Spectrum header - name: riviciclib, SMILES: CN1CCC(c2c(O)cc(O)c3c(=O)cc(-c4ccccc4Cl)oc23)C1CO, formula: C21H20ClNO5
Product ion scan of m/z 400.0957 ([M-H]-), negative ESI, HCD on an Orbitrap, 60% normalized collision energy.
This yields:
      m/z      Int. Annotation
  89.0392        11
 133.0286        10
 177.0098        22
 178.0859        19
 277.0496        12  C17H9O4-
 313.0253       100
